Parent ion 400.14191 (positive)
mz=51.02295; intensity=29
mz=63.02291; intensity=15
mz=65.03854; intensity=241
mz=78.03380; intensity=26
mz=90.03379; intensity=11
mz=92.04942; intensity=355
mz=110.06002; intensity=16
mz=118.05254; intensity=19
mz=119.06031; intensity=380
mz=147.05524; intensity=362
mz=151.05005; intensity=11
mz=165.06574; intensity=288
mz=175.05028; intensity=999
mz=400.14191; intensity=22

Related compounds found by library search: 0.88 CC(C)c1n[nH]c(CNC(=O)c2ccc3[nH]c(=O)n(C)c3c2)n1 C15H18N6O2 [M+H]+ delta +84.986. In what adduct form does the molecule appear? [M+H]+. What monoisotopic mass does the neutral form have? 399.1350. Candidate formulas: C20H22N3O4P (-0.4 ppm), C18H26Cl2F3NO (+0.7 ppm), C21H22ClN3O3 (-0.8 ppm); 69 CHNOPSFCl formulas within 5 ppm. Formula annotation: C21H22ClN3O3. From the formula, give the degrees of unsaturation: 12. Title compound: N-{[4-(2-chlorophenyl)oxan-4-yl]methyl}-3-methyl-2-oxo-2,3-dihydro-1H-1,3-benzodiazole-5-carboxamide. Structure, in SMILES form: Cn1c(=O)[nH]c2ccc(C(=O)NCC3(c4ccccc4Cl)CCOCC3)cc21. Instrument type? Orbitrap ID-X, MSn scans merged into one pseudo-MS2. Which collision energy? merged NCE 20/30/40/60.
